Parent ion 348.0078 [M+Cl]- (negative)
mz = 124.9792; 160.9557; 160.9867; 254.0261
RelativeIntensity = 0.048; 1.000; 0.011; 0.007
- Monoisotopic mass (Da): 313.0385
- Give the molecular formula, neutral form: C13H13Cl2N3O2
- Molecular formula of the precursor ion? C13H13Cl3N3O2-
- Resolved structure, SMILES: Cn1nc(C)cc1NC(=O)COc1ccc(Cl)cc1Cl
- Instrument: Orbitrap ID-X
- Energy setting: 60% (normalized)
